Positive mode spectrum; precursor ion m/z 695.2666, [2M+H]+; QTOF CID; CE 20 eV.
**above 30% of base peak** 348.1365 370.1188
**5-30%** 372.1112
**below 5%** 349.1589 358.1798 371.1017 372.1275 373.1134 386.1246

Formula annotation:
C17H21N3O3S
Composition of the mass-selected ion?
C34H43N6O6S2+
SMILES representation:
COc1cccc(SCC(=O)N2CCCC(c3nc(C)no3)C2)c1
